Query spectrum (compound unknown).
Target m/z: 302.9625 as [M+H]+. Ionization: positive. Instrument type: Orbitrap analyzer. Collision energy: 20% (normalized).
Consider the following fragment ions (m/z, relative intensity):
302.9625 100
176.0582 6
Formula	C9H7IN2O2
Smiles	COC(=O)c1ccc2ncc(I)n2c1
